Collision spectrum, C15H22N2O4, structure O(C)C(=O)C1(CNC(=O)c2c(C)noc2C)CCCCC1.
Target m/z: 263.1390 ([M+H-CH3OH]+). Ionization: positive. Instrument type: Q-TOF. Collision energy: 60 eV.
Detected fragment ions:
over 30% at m/z 82.0296 [C4H4NO+].
5 to 30% at m/z 77.0391 [C6H5+] / 95.0866 [C7H11+] / 124.0397 [C6H6NO2+].
up to 5% at m/z 99.0556 [C4H7N2O+] / 112.1117 [C7H14N+].
